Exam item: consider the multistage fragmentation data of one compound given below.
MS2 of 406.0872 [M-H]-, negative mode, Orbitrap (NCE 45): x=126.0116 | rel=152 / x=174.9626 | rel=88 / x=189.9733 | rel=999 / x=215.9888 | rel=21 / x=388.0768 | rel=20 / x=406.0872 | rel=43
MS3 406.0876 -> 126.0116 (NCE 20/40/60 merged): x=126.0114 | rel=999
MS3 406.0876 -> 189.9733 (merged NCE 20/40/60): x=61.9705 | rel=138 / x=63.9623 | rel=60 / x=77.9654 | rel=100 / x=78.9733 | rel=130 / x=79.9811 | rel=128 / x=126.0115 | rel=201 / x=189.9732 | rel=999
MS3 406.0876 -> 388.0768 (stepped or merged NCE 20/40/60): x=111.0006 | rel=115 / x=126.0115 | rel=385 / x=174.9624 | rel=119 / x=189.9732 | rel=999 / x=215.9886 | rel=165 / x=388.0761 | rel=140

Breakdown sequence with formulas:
C20H21ClNO4S- -(C14H16O2)-> C6H5ClNO2S-
C20H21ClNO4S- -(H2O)-> C20H19ClNO3S-
{"formula": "C20H22ClNO4S", "name": "terutroban", "smiles": "Cc1ccc2c(c1CCC(=O)O)CCC(NS(=O)(=O)c1ccc(Cl)cc1)C2"}
